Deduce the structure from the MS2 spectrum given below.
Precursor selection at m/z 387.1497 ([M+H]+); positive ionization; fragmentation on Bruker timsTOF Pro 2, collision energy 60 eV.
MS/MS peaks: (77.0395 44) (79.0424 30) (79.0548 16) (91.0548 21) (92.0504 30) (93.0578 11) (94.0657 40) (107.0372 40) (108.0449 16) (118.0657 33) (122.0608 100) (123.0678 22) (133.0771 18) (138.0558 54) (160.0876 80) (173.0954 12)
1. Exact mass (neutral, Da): 386.1413
2. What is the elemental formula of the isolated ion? C19H23N4O3S+
3. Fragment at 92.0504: C6H6N+
4. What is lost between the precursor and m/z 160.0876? C10H13NO3S
5. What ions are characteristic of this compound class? 77.0395 = phenyl
6. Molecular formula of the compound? C19H22N4O3S
7. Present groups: methoxy, benzene ring, pyridine
8. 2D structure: c1(-c2cccc(C)c2)nnc(S(=O)(=O)Cc2cccc(OC)n2)n1CCC
